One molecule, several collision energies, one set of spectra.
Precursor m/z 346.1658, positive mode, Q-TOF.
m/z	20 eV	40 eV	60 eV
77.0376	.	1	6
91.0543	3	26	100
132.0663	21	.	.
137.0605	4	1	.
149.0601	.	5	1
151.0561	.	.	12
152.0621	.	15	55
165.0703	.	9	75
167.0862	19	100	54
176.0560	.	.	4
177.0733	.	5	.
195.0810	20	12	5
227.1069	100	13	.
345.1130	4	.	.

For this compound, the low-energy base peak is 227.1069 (C15H15O2+) and the high-energy base peak is 91.0543 (C7H7+).
- Which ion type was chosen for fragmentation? [M+H]+
- what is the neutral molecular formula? C19H23NO5
- What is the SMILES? COc1cc(CNC(=O)C(C)(O)CO)ccc1OCc1ccccc1
